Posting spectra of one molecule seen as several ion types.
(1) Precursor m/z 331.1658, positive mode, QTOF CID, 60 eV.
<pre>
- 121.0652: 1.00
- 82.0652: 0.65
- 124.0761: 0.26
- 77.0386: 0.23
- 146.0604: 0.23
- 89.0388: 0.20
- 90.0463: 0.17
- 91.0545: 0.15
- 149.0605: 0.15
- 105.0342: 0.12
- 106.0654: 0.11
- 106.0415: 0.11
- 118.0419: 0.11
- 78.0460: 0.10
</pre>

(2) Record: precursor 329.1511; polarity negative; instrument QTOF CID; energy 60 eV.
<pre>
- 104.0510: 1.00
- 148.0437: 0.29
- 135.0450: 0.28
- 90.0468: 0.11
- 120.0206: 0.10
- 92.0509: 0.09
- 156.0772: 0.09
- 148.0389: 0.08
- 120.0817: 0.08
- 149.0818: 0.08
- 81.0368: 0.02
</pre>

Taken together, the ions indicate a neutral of 330.1585 from 331.1658 as [M+H]+, 330.1584 from 329.1511 as [M-H]-.
formula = C18H22N2O4
fragments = from the [M-H]- precursor, 135.0450 C8H7O2-; 120.0206 C7H4O2-; 104.0510 C7H6N-; 92.0509 C6H6N-; 90.0468 C7H6-
smiles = C(C(=O)NCc1ccc(C(=O)OC)cc1)C(C)c1c(C)noc1C
